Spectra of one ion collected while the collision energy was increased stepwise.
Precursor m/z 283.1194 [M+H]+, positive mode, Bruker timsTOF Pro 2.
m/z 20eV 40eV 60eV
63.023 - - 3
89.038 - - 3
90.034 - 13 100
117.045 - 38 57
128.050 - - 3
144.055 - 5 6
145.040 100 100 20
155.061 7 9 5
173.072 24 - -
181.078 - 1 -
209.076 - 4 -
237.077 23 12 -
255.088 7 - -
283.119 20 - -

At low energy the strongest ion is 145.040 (C8H5N2O+), but at high energy 90.034 (C6H4N+) outgrows it.
{"fragments": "237.077 C13H9N4O+, 145.040 C8H5N2O+, 117.045 C7H5N2+, 90.034 C6H4N+", "formula": "C15H14N4O2", "name": "N-(2-ethoxypyridin-3-yl)-1H-indazole-7-carboxamide", "smiles": "CCOc1ncccc1NC(=O)c1cccc2cn[nH]c12"}
